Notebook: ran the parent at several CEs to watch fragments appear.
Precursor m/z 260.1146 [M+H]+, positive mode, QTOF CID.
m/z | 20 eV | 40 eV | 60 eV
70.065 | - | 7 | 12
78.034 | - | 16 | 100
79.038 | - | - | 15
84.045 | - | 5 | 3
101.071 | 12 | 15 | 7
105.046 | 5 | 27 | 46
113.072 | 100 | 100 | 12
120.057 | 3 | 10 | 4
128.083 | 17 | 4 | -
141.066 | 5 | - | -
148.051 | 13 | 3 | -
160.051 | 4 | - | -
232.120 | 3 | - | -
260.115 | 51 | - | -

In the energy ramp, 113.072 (C5H9N2O+) starts as the base peak and 78.034 (C5H4N+) ends as it.
Fragments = 148.051 C7H6N3O+; 120.057 C6H6N3+; 113.072 C5H9N2O+; 101.071 C4H9N2O+; 78.034 C5H4N+; 70.065 C4H8N+
Formula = C12H13N5O2
Smiles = O=C1NCCCN1Cc1nc(-c2ccccn2)no1
